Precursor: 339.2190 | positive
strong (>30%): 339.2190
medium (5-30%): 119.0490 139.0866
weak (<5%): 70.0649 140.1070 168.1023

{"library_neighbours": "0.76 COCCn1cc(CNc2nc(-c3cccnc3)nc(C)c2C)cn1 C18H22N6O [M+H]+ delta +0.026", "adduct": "[M+H]+", "neutral_mass": "338.2107", "formula": "C20H26N4O", "smiles": "Cc1ccccc1C(=O)NC1CCN(c2ccnc(C(C)C)n2)CC1", "instrument": "Orbitrap ID-X", "collision_energy": "20% (normalized)"}
